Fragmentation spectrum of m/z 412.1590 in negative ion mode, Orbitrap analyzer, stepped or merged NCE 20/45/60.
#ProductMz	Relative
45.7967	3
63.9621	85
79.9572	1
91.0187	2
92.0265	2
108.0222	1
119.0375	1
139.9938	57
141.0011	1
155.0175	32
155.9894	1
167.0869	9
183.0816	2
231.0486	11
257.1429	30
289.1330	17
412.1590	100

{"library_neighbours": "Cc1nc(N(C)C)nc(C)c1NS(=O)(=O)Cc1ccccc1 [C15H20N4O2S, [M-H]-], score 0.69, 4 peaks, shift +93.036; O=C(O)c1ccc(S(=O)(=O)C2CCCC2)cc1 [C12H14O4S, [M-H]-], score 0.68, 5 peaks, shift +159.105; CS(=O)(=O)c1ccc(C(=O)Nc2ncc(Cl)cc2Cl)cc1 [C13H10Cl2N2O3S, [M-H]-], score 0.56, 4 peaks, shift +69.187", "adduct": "[M-H]-", "neutral_mass": "413.1661", "candidate_formulas": "C23H27NO4S (+0.5 ppm), C16H22ClF2N9 (+1.9 ppm), C16H30ClFN3O4P (+3.9 ppm), C16H24FN7O3S (+4.2 ppm), C20H26ClF2N3O2 (-4.6 ppm); 59 CHNOPSFCl formulas within 5 ppm", "formula": "C23H27NO4S", "fragments": "155.0175 C7H7O2S-, 139.9938 C6H4O2S-, 63.9621 O2S-", "groups": "amide, sulfone, benzene ring", "smiles": "CC1(CNC(=O)c2cccc(S(=O)(=O)Cc3ccccc3)c2)CCOC1C1CC1"}
